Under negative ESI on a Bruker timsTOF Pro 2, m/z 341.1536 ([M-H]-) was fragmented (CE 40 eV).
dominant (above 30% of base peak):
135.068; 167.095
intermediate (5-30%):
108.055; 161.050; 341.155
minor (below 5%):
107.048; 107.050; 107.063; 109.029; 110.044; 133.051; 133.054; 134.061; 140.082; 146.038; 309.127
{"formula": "C17H19FN6O", "smiles": "COC1CN(Cc2cnn(-c3ccc(F)cc3)c2)CC1c1c[nH]nn1"}
